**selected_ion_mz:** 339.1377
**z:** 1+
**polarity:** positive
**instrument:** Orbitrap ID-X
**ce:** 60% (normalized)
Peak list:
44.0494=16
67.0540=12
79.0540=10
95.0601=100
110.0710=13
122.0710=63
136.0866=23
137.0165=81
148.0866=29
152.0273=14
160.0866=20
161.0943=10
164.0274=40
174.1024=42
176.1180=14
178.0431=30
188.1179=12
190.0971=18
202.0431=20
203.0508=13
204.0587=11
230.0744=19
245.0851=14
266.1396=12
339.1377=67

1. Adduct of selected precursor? [M+H]+
2. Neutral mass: 338.1314
3. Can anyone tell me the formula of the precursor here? C17H19N6S+
4. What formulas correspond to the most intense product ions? 137.0165 C6H5N2S+; 122.0710 C6H8N3+; 95.0601 C5H7N2+
5. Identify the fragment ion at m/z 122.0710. C6H8N3+
6. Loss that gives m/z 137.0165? C11H14N4
7. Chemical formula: C17H18N6S
8. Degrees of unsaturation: 12
9. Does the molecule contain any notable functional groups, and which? aniline nitrogen, pyridine, pyrrolidine, thiazole, pyrimidine
10. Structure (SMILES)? Cc1cncnc1N1CC2CN(c3nc4cnccc4s3)CC2C1
